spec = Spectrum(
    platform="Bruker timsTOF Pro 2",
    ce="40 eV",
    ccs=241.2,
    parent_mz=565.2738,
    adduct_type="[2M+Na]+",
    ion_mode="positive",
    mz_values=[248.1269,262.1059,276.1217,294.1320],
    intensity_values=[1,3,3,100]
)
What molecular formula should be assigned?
C13H21NO5
Annotate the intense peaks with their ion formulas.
294.1320 C13H21NNaO5+
In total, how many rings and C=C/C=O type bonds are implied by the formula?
4
Top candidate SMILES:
COC1(CC(=O)N2CCC(O)(C(=O)O)CC2)CCC1
